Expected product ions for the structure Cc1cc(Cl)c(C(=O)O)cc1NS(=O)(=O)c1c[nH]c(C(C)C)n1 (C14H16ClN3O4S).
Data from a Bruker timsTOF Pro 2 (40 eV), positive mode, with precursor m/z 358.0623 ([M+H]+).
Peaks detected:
<pre>
139.0187   130
140.0268   332 <C7H7ClN+>
168.0220   527 <C6H6N3OS+>
185.0245   999
</pre>
